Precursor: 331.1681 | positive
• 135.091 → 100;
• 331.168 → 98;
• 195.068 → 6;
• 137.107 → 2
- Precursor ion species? [M+H]+
- Anyone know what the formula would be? C18H23ClN4
- Interpreted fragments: 195.068 C10H12ClN2+; 135.091 C8H11N2+
- Write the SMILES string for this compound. Cn1nc2c(c1CN1CCN(c3ccccc3Cl)CC1)CCC2
- Which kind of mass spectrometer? Orbitrap ID-X
- Collision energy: 20% (normalized)
